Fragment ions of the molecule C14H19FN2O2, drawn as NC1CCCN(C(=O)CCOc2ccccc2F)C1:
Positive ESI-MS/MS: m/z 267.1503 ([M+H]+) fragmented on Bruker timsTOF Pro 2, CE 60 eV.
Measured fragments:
strong (>30%): 77.040 84.082 [C5H10N+] 95.030 [C6H4F+] 97.046 [C6H6F+]
medium (5-30%): 74.016 75.024 82.066 [C5H8N+] 125.040 [C7H6FO+]
weak (<5%): 83.030 [C5H4F+] 92.026 109.046 [C7H6F+] 123.036
